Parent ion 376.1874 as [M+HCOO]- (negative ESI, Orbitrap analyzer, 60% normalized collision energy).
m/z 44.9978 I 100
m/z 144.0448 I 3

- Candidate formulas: C18H25N3O3 (-1.2 ppm), C12H26N7O2P (+1.9 ppm), C18H28ClF2N (+4.1 ppm), C15H26FN3O4 (-4.6 ppm); 14 CHNOPSFCl formulas within 5 ppm
- Based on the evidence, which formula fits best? C18H25N3O3
- RDBE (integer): 8
- Functional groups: lactam; urea; benzene ring; piperazine
- Give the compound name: N-[(1R,2S)-2-(4-ethoxyphenyl)cyclopropyl]-3,4-dimethyl-5-oxopiperazine-1-carboxamide
- Connectivity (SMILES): C(C)Oc1ccc(C2CC2NC(=O)N2CC(=O)N(C)C(C)C2)cc1
